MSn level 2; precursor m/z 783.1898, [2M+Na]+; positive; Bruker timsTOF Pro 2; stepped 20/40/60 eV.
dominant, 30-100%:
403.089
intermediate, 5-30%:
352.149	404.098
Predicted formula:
C18H18F2N2O3S
Annotated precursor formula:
C36H36F4N4NaO6S2+
